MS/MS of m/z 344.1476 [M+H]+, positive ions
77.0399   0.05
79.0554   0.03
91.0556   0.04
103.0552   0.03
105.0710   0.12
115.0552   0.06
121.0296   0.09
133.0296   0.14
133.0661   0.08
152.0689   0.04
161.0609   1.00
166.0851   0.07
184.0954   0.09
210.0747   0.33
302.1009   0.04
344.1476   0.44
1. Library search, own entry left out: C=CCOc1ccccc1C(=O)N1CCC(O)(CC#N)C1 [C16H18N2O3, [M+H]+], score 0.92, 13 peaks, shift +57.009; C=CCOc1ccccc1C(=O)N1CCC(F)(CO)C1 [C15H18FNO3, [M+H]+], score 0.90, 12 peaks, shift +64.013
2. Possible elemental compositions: C17H20F3NO3 (+2.3 ppm), C10H23F2N7S2 (-6.2 ppm), C10H26ClN7S2 (+6.9 ppm), C13H27Cl2N3O3 (-7.6 ppm), C9H22ClN7O5 (+9.4 ppm); 54 CHNOPSFCl formulas within 10 ppm
3. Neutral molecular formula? C17H20F3NO3
4. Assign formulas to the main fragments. 302.1009 C14H15F3NO3+, 210.0747 C8H11F3NO2+, 184.0954 C7H13F3NO+, 152.0689 C6H9F3N+, 115.0552 C6H8FO+, 103.0552 C5H8FO+
5. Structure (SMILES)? C=CCOc1ccccc1C(=O)N1CCC(OC)(C(F)(F)F)CC1
6. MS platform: Bruker timsTOF Pro 2
7. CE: 20/40/60 eV combined
8. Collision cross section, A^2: 172.7
